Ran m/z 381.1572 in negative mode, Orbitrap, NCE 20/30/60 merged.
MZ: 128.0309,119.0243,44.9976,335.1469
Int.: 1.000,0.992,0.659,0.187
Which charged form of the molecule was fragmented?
[M+HCOO]-
What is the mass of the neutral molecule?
336.1586
Formula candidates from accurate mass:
C12H20N10S (-0.9 ppm), C19H20N4O2 (+1.1 ppm), C19H28OS2 (+2.5 ppm); 23 CHNOPSFCl formulas within 5 ppm
What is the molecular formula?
C19H20N4O2
Translate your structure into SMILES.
Cc1cccc(NC(=O)N2CCC(Oc3ncccc3C#N)CC2)c1
